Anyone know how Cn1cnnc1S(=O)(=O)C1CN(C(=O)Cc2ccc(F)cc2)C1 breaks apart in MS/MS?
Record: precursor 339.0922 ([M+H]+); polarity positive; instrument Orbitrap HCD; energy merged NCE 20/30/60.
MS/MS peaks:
275.1303[100%]; 109.0445[75%] = C7H6F+; 84.0554[49%] = C3H6N3+; 140.0817[44%]; 110.0711[38%]; 122.0711[30%]; 186.0332[27%] = C6H8N3O2S+; 339.0919[25%] = C14H16FN4O3S+; 203.0597[16%] = C6H11N4O2S+; 95.0601[15%]; 56.0493[15%] = C3H6N+; 124.0867[14%]; 97.0632[11%]; 126.0659[9%]; 139.0978[7%]
